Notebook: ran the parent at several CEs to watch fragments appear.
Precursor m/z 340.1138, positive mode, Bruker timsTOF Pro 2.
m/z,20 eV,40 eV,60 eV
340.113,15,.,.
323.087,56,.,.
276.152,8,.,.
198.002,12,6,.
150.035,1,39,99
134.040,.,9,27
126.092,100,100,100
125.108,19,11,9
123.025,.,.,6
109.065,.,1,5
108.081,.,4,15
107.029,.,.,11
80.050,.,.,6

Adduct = [M+H]+
Formula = C15H18FN3O3S
Smiles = NC(=O)CC1CCCN(S(=O)(=O)c2c[nH]c3cccc(F)c23)C1
